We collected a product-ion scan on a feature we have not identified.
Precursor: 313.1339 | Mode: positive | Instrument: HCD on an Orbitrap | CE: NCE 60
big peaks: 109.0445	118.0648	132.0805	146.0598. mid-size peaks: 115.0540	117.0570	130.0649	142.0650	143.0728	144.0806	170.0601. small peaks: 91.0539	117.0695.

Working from [M+H]+: M = 313.1339 - 1.0073 = 312.1266 Da.
22 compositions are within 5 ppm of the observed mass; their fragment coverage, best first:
C13H18ClFN6 +0.2 ppm, 100%
C11H14F2N8O +2.4 ppm, 100%
C18H17FN2O2 -2.5 ppm, 100%
C8H15F3N8O2 -1.2 ppm, 81%
Fragments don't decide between C18H17FN2O2 and C13H18ClFN6 here. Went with C18H17FN2O2 (-2.5 ppm, RDBE 11).
Annotated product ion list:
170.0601 C11H8NO+, loss of C7H10FNO
146.0598 C9H8NO+, loss of C9H10FNO
144.0806 C10H10N+, loss of C8H8FNO2
143.0728 C10H9N+, loss of C8H9FNO2
132.0805 C9H10N+, loss of C9H8FNO2
118.0648 C8H8N+, loss of C10H10FNO2
109.0445 C7H6F+, loss of C11H12N2O2; fluorobenzyl
Which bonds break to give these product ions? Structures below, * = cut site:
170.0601 *C(=O)C(*)Cc1c[nH]c2ccccc12
144.0806 *C(*)Cc1c[nH]c2ccccc12
143.0728 *C(*)Cc1c[nH]c2ccccc12
132.0805 *Cc1c[nH]c2ccccc12
The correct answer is N-(2-fluorobenzyl)tryptophan, C18H17FN2O2, SMILES O=C(O)C(Cc1c[nH]c2ccccc12)NCc1ccccc1F.
